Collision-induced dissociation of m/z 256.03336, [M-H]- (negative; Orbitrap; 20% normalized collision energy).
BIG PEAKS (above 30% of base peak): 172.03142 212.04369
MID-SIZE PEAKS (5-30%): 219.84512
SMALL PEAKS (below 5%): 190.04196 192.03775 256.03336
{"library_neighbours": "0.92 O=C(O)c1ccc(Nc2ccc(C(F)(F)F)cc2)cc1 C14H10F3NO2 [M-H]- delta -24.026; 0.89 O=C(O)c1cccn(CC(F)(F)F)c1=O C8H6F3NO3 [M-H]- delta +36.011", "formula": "C10H6F3N3O2", "precursor_ion": "C10H5F3N3O2-", "fragments": "212.04369 C9H5F3N3-; 172.03142 C9H3FN3-", "groups": "carboxylic acid, pyridine, pyrazole, trifluoromethyl", "smiles": "O=C(O)c1cnn(-c2ccccn2)c1C(F)(F)F", "name": "1-(pyridin-2-yl)-5-(trifluoromethyl)-1H-pyrazole-4-carboxylic acid"}
